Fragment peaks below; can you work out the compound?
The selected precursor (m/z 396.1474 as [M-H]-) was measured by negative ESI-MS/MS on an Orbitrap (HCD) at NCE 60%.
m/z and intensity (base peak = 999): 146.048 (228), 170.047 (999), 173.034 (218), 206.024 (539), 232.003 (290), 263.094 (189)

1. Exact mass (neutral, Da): 397.1557
2. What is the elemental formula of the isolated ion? C22H23ClN3O2-
3. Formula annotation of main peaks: 263.094 C14H16ClN2O-; 232.003 C11H5ClN2O2-; 170.047 C10H6N2O-
4. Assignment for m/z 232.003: C11H5ClN2O2-
5. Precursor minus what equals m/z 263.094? C8H7NO
6. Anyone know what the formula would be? C22H24ClN3O2
7. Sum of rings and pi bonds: 12
8. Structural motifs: amide, benzene ring, aryl chloride
9. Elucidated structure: c1(C)cccc(NC(=O)CCc2nc3cc(Cl)ccc3n(CC(C)C)c2=O)c1
